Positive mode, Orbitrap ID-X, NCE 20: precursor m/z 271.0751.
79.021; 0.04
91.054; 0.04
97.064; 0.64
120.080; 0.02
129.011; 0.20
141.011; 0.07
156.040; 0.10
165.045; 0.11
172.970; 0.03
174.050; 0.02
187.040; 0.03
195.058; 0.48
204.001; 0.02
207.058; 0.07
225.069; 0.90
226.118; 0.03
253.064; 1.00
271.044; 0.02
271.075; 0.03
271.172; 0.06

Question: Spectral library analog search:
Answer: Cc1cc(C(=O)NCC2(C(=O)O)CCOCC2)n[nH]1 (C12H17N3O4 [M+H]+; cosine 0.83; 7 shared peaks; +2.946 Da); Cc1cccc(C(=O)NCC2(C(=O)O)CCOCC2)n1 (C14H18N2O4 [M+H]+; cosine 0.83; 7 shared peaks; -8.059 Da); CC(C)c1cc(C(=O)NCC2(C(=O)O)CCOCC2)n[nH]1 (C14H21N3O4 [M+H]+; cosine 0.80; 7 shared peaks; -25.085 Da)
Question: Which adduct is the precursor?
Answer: [M+H]+
Question: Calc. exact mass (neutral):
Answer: 270.0674
Question: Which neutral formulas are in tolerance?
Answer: C11H14N2O4S (+1.5 ppm), C14H11ClN4 (+2.2 ppm), C6H9F3N6O3 (-3.7 ppm); 20 CHNOPSFCl formulas within 5 ppm
Question: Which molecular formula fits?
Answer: C11H14N2O4S
Question: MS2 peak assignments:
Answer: 253.064 C11H13N2O3S+, 225.069 C10H13N2O2S+, 97.064 C6H9O+
Question: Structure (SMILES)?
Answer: O=C(NCC1(C(=O)O)CCOCC1)c1cscn1
